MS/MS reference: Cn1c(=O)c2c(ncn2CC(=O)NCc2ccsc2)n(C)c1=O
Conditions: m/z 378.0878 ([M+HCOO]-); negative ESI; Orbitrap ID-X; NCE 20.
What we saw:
BEGIN PEAKS
m/z 44.998; y 5
m/z 61.988; y 4
m/z 136.051; y 3
m/z 138.001; y 5; id C6H4NOS-
m/z 179.057; y 8; id C7H7N4O2-
m/z 193.072; y 8; id C8H9N4O2-
m/z 332.082; y 100; id C14H14N5O3S-
END PEAKS
